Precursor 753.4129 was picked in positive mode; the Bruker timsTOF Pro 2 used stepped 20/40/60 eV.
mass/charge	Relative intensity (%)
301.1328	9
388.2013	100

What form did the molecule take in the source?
[2M+Na]+
Formula:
C19H28FN3O3
Label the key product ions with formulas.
301.1328 C15H19FN2NaO2+
Inferred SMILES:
Cc1ccc(C(C)NC(=O)N2CCCC(O)(CC(=O)N(C)C)C2)cc1F
